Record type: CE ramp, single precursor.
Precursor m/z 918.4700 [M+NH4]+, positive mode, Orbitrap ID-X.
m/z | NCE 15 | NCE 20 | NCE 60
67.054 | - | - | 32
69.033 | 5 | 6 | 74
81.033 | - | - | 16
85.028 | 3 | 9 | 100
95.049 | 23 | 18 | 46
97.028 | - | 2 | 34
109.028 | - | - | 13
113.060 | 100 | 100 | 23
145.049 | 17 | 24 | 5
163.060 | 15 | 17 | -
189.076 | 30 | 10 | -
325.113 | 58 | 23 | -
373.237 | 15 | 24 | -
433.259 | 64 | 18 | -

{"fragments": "433.259 C25H37O6+, 373.237 C23H33O4+, 325.113 C12H21O10+, 189.076 C8H13O5+, 163.060 C6H11O5+, 145.049 C6H9O4+, 97.028 C5H5O2+, 85.028 C4H5O2+", "formula": "C44H68O19", "class": "Lipids and lipid-like molecules > Steroids and steroid derivatives > Steroid lactones", "smiles": "COC1CC(OC2CCC3(C)C(CCC4C3CCC3(C)C(C5=CC(=O)OC5)C(OC(C)=O)CC43O)C2)OC(C)C1OC1OC(COC2OC(CO)C(O)C(O)C2O)C(O)C(O)C1O", "main_family": "Apocynaceae"}
